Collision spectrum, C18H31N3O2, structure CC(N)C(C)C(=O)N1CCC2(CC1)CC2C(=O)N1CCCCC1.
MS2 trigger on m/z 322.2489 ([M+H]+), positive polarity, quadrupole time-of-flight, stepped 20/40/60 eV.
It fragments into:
81.071 (6), 86.097 (46), 93.071 (4), 109.065 (11), 110.097 (7), 112.076 (13), 121.065 (3), 138.092 (37), 194.118 (5), 194.154 (16), 206.155 (6), 223.181 (37), 249.160 (15), 279.207 (66), 305.223 (18), 322.250 (100)
